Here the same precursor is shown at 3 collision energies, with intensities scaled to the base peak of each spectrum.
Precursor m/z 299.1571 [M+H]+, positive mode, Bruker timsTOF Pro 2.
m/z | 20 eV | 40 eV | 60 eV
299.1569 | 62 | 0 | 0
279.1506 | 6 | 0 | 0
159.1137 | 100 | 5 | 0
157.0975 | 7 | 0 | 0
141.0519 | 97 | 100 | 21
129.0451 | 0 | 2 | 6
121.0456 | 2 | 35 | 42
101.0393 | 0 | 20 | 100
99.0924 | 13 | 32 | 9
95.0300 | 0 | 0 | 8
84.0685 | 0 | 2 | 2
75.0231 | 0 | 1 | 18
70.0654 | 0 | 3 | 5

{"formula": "C15H20F2N2O2", "name": "3-{4-[1-(2,4-difluorophenyl)ethyl]piperazin-1-yl}propanoic acid", "smiles": "C1CN(C(C)c2ccc(F)cc2F)CCN1CCC(=O)O"}
